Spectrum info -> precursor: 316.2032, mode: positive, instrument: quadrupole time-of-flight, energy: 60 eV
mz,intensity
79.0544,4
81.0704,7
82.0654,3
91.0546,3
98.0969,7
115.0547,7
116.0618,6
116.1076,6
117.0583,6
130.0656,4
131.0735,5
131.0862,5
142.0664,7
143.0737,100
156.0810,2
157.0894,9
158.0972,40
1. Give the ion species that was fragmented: [M+H]+
2. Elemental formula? C18H25N3O2
3. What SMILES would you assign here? Cc1ccc2c(CCNC(=O)N3CCC(C)C3CO)c[nH]c2c1
